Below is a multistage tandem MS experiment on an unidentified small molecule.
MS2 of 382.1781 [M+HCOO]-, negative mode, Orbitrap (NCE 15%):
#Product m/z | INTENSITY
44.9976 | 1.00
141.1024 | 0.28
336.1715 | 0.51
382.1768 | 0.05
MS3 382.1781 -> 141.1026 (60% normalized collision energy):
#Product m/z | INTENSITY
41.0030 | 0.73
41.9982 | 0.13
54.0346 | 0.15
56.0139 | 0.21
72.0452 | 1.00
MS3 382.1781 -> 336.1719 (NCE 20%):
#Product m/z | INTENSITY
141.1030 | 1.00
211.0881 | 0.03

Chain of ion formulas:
C18H25FN3O5- -(C11H12FNO4)-> C7H13N2O-
C18H25FN3O5- -(CH2O2)-> C17H23FN3O3-
- Based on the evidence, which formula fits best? C17H24FN3O3
- In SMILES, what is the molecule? CCOc1ccc(CNC(=O)N2CCCC(C(=O)NC)C2)cc1F
